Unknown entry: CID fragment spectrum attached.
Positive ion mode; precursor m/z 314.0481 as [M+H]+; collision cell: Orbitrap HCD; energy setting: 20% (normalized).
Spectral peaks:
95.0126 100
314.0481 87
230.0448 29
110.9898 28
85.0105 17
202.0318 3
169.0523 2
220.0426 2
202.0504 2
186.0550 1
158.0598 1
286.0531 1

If [M+H]+ is correct, the neutral compound is 314.0481 - 1.0073 = 313.0408 Da.
Got 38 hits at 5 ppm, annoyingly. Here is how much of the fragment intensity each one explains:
C16H11NO4S -0.2 ppm, 100%
C8H13ClFN5O3S -1.1 ppm, 100%
C9H17ClN3O3PS -2.7 ppm, 98%
C13H12FNO5S -3.8 ppm, 99%
Equal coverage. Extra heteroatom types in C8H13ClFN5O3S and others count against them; C16H11NO4S stands (-0.2 ppm, RDBE 12).
Explained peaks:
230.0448 C12H8NO4+, loss of C4H4S
202.0318 C11H8NOS+, loss of C5H4O3
110.9898 C5H3OS+, loss of C11H9NO3
95.0126 C5H3O2+, loss of C11H9NO2S
85.0105 C4H5S+, loss of C12H7NO4
Fragment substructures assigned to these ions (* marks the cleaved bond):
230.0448 *C(=O)Nc1cccc(OC(=O)c2ccco2)c1
202.0318 *c1cccc(NC(=O)c2cccs2)c1
110.9898 *C(=O)c1cccs1
95.0126 *C(=O)c1ccco1
The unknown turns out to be 3-[(2-thienylcarbonyl)amino]phenyl 2-furoate; its formula is C16H11NO4S and its SMILES is O=C(Oc1cccc(NC(=O)c2cccs2)c1)c1ccco1.
